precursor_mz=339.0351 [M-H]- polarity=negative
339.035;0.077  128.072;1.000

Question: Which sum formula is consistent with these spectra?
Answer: C14H17BrN2O3
Question: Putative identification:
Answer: (3S)-1-{[(2-bromophenyl)methyl]carbamoyl}piperidine-3-carboxylic acid
Question: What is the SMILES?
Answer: O=C(O)C1CCCN(C(=O)NCc2ccccc2Br)C1
Question: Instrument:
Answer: Bruker timsTOF Pro 2
Question: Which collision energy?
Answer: 20 eV
Question: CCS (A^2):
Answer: 169.8
